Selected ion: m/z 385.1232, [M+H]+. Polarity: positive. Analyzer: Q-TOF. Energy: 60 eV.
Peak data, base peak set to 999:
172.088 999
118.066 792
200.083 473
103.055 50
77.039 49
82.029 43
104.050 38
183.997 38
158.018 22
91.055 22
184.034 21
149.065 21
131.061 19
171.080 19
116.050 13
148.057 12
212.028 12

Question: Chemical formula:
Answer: C20H18ClFN4O
Question: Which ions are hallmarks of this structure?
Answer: 91.055 = benzyl/tropylium, 77.039 = phenyl
Question: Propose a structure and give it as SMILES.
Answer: Cn1c(CC(=O)N2CCCc3c(Cl)ccc(F)c32)nnc1-c1ccccc1
